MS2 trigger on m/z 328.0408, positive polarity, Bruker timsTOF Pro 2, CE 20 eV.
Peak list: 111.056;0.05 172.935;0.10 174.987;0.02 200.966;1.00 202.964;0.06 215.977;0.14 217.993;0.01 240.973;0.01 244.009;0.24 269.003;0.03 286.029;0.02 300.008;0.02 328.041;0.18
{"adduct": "[M+H]+", "neutral_mass": "327.0331", "precursor_ion": "C11H15BrN5O2+", "formula": "C11H14BrN5O2", "groups": "amide, pyrazole, aryl bromide", "smiles": "CCn1ncc(Br)c1C(=O)NC(C)c1noc(C)n1"}
